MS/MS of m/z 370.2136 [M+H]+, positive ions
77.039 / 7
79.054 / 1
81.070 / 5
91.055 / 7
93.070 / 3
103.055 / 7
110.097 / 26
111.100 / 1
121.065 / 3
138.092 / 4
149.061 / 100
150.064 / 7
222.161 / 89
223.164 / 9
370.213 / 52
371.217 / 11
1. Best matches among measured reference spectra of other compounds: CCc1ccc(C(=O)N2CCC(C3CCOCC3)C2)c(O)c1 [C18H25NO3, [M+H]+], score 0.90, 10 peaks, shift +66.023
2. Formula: C21H27N3O3
3. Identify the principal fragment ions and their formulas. 222.161 C12H20N3O+; 149.061 C9H9O2+; 110.097 C7H12N+
4. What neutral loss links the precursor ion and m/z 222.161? C9H8O2
5. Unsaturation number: 10
6. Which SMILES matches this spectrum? CCc1ccc(O)c(C(=O)N2CC3CCCC3(c3nc(C(C)C)no3)C2)c1
7. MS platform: Bruker timsTOF Pro 2
8. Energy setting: stepped 20/40/60 eV
9. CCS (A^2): 190.9
